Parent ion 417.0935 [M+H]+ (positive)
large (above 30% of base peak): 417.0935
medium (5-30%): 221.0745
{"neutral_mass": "416.0864", "candidate_formulas": "C20H20N2O4S2 (-0.5 ppm), C12H20Cl2F2N8S (-3.5 ppm), C10H23Cl2FN4O8 (-3.5 ppm); 136 CHNOPSFCl formulas within 5 ppm", "formula": "C20H20N2O4S2", "fragments": "221.0745 C11H13N2OS+", "smiles": "c1(C)sc(NC(=O)CS(=O)(=O)c2ccc(C)cc2)nc1-c1ccc(OC)cc1", "instrument": "Orbitrap ID-X", "collision_energy": "NCE 20%"}
